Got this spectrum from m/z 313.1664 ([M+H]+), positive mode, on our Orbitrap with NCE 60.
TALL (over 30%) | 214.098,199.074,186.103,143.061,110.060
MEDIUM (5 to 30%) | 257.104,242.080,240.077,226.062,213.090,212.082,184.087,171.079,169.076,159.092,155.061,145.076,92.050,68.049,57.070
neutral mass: 312.1586
formula: C17H20N4O2
diagnostic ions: 57.070 = butyl cation
smiles: CCC(C)NC(=O)c1cc2c(=O)n3cccc(C)c3nc2n1C
